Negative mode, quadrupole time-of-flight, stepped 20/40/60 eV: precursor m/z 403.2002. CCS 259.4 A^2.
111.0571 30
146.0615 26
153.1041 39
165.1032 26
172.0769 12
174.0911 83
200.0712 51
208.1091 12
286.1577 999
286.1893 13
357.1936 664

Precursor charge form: [M+HCOO]-. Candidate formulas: C11H31ClN8OS (-2.8 ppm), C15H32ClFN2O4 (-4.1 ppm), C19H26N4O3 (+4.2 ppm), C24H26N2O (-7.0 ppm), C11H25F3N8O2 (-9.1 ppm); 42 CHNOPSFCl formulas within 10 ppm. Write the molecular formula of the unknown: C19H26N4O3. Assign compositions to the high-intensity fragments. 357.1936 C19H25N4O3-; 286.1577 C16H20N3O2-; 200.0712 C12H10NO2-; 153.1041 C8H13N2O-; 111.0571 C5H7N2O-. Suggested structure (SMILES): CCNC(=O)N1CCC(NC(=O)C2CCCN2C(=O)c2ccccc2)C1.
